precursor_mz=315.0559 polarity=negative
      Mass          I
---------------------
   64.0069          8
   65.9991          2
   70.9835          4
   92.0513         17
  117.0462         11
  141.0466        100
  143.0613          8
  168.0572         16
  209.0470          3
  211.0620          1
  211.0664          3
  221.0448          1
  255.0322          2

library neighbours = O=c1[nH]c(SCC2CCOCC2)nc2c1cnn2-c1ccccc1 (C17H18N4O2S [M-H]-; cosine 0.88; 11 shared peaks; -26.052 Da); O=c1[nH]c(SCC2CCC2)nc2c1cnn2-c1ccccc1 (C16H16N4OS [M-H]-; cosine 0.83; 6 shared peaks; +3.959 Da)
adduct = [M-H]-
formula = C14H12N4O3S
smiles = COC(=O)CSc1nc2c(cnn2-c2ccccc2)c(=O)[nH]1
name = methyl 2-({4-oxo-1-phenyl-1H,4H,5H-pyrazolo[3,4-d]pyrimidin-6-yl}sulfanyl)acetate
instrument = Bruker timsTOF Pro 2
collision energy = 60 eV
ccs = 173.1
